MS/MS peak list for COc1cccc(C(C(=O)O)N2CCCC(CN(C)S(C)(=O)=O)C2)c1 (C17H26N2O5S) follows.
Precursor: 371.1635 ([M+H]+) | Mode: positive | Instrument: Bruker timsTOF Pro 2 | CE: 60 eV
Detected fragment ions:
["77.039","29"; "79.055","8"; "82.066","5"; "94.042","53"; "98.097","7"; "107.050","4"; "109.065","100"; "121.065","6"; "122.030","5"; "123.045","5"; "137.060","10"; "202.124","12"]
CCS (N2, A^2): 181.9
